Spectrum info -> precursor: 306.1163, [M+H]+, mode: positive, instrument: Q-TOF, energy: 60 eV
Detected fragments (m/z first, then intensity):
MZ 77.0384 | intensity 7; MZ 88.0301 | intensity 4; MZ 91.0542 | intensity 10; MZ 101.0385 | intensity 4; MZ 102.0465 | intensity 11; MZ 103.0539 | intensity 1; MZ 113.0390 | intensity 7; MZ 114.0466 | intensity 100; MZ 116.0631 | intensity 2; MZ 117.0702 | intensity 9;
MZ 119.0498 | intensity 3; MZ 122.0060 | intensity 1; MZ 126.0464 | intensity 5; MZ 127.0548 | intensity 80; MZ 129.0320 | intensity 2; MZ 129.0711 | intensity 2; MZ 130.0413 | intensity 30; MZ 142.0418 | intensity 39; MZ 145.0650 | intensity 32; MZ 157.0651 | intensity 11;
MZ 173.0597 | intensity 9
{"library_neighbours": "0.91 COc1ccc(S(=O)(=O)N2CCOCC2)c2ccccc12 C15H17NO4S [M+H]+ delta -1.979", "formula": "C16H19NO3S", "diagnostic_ions": "77.0384 = phenyl", "smiles": "c12ccccc1c(S(=O)(=O)NC1CCCC1)ccc2OC"}
